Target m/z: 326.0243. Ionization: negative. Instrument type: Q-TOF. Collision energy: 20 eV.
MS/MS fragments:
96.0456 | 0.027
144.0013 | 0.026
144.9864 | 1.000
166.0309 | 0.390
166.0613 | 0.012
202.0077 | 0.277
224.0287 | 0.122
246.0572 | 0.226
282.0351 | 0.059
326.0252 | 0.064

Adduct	[M-H]-
Formula	C14H11ClFNO5
Smiles	O=C(COc1ccc(F)cc1Cl)NCc1ccc(C(=O)O)o1
